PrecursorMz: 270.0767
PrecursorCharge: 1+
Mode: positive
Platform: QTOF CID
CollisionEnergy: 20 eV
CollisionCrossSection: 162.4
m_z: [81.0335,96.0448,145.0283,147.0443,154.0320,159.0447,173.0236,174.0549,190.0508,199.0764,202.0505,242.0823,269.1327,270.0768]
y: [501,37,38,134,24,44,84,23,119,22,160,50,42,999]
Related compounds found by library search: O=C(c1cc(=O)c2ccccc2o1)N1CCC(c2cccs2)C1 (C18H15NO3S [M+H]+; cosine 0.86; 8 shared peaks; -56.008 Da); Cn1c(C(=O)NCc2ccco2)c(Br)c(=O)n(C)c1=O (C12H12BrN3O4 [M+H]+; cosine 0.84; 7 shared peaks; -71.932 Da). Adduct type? [M+H]+. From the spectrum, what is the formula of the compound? C15H11NO4. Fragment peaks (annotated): 242.0823 C14H12NO3+, 202.0505 C11H8NO3+, 190.0508 C10H8NO3+, 173.0236 C10H5O3+, 147.0443 C9H7O2+, 145.0283 C9H5O2+, 96.0448 C5H6NO+, 81.0335 C5H5O+. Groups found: amide; benzene ring; furan. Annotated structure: O=C(NCc1ccco1)c1cc(=O)c2ccccc2o1.
